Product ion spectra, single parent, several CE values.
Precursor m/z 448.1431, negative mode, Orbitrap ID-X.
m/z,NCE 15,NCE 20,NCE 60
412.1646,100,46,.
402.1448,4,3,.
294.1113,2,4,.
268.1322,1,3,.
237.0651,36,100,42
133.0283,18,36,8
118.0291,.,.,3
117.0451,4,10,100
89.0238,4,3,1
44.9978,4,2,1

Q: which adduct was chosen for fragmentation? [M+Cl]-. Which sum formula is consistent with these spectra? C25H23N3O3. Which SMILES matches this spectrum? CCc1cccc(C)c1NC(=O)COc1ccccc1C(=O)Nc1ccc(C#N)cc1.
